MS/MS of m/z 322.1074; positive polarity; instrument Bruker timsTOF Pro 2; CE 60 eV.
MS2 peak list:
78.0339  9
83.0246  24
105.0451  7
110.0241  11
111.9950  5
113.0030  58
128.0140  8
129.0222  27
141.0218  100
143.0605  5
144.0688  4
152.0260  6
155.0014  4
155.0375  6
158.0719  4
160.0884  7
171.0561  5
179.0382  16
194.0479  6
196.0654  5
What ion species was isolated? [M+H]+. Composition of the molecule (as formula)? C14H16ClN5O2. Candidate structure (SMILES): CC(=O)NC1(c2nc(C)no2)CCN(c2ccncc2Cl)C1.
